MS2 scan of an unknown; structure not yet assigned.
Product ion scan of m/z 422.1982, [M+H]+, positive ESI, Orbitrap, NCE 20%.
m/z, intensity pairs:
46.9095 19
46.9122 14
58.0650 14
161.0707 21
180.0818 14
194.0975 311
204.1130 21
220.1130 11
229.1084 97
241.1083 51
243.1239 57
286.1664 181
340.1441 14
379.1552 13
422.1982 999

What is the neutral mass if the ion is [M+H]+? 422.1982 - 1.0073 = 421.1909 Da.
58 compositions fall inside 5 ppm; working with C23H24FN5O2 (-1.1 ppm; RDBE 14).
Consistent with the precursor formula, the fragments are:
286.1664 C15H20N5O+, loss of C8H5FO
243.1239 C13H15N4O+, loss of C10H10FNO
241.1083 C13H13N4O+, loss of C10H12FNO
229.1084 C12H13N4O+, loss of C11H12FNO
194.0975 C11H13FNO+, loss of C12H12N4O
Likely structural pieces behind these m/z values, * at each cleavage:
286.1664 *N1CCCN(c2ncccc2-c2nc(C3CC3)no2)CC1
These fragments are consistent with 1-{4-[3-(3-CYCLOPROPYL-1,2,4-OXADIAZOL-5-YL)PYRIDIN-2-YL]-1,4-DIAZEPAN-1-YL}-2-(4-FLUOROPHENYL)ETHAN-1-ONE, C23H24FN5O2 (O=C(Cc1ccc(F)cc1)N1CCCN(c2ncccc2-c2nc(C3CC3)no2)CC1).
